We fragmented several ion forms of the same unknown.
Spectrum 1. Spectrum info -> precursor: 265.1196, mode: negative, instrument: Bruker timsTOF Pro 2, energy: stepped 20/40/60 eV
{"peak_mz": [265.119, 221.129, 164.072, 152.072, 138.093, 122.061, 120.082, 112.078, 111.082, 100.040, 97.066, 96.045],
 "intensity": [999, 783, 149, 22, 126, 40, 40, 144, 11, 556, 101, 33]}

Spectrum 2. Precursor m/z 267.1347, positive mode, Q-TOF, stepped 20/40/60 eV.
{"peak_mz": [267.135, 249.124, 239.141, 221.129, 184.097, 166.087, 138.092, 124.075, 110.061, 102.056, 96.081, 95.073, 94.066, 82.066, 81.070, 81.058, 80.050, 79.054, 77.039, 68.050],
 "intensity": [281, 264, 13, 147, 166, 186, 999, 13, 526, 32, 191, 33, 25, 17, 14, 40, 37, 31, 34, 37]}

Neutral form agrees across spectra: 266.1269 from 265.1196 as [M-H]-; 266.1274 from 267.1347 as [M+H]+.
Deduce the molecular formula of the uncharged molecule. C13H18N2O4
Major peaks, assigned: from the [M-H]- precursor, 221.129 C12H17N2O2-; 164.072 C9H10NO2-; 138.093 C8H12NO-; 112.078 C6H10NO-; 100.040 C4H6NO2-
Candidate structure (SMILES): Cc1noc(C)c1CC(C)C(=O)NC1(C(=O)O)CC1
